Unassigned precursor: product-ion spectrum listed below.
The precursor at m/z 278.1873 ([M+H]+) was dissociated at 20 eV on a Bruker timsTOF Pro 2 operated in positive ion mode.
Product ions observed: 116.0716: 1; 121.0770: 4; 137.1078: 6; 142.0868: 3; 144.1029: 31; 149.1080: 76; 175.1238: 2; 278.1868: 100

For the [M+H]+ case the neutral comes to 278.1873 - 1.0073 = 277.1800 Da.
9 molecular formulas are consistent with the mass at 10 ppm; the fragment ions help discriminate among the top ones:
C12H24FN3O3 -0.5 ppm, 29%
C13H28NO3P -2.4 ppm, 33%
C15H23N3O2 +3.6 ppm, 100%
C8H20FN9O +9.2 ppm, 71%
C15H23N3O2 explains m/z 144.1029 as C7H14NO2+, a fragment for which C8H20FN9O has no subformula.
Fragment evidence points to C15H23N3O2; deviation +3.6 ppm, 6 rings plus double bonds.
Main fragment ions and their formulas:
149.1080 C9H13N2+, loss of C6H11NO2
144.1029 C7H14NO2+, loss of C8H10N2
142.0868 C7H12NO2+, loss of C8H12N2
137.1078 C8H13N2+, loss of C7H11NO2
121.0770 C7H9N2+, loss of C8H15NO2
So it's CCOC(=O)CN1CCCN(c2cc(C)ccn2)CC1, which fits C15H23N3O2.
